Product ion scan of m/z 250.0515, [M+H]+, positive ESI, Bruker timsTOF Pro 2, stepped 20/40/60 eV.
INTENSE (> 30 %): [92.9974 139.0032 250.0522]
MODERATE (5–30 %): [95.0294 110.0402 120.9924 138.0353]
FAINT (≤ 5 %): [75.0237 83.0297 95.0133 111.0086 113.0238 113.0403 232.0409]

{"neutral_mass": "249.0437", "precursor_ion": "C12H9FNO4+", "formula": "C12H8FNO4", "rdbe": "9", "groups": "carboxylic acid, amide, benzene ring, furan, aryl fluoride", "smiles": "O=C(O)c1coc(C(=O)Nc2cccc(F)c2)c1"}
